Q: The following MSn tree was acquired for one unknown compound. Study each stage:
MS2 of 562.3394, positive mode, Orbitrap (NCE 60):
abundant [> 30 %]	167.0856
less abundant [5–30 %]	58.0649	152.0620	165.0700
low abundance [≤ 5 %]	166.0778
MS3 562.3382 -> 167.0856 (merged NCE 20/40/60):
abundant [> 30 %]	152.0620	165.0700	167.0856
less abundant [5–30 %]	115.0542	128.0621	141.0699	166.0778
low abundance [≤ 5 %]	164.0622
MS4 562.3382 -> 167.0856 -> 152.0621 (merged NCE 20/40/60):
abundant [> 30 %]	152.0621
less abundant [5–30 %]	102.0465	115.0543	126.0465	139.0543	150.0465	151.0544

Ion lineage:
C32H44N5O4+ -(C19H33N5O4)-> C13H11+ -(CH3)-> C12H8+
ADDUCT	[M+H]+
FORMULA	C32H43N5O4
CLASS	Carboxylic acids and derivatives / Amino acids, peptides, and analogues
SMILES	CNC(C)C(=O)NC1CN(C(=O)CC(C)C)CCC2CCC(C(=O)NC(c3ccccc3)c3ccccc3)N2C1=O
